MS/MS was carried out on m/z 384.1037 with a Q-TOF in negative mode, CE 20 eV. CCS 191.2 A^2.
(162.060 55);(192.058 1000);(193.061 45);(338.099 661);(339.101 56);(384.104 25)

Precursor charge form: [M+HCOO]-. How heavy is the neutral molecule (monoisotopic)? 339.1053. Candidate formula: C15H18FN3O3S. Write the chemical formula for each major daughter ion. 338.099 C15H17FN3O3S-, 192.058 C9H7FN3O-, 162.060 C6H12NO2S-. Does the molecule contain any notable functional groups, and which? sulfone; nitrile; urea; benzene ring; aryl fluoride. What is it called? 1-[(4-cyano-3-fluorophenyl)methyl]-3-(6-methyl-1,1-dioxo-1lambda6-thian-3-yl)urea. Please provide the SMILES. CC1CCC(NC(=O)NCc2ccc(C#N)c(F)c2)CS1(=O)=O.
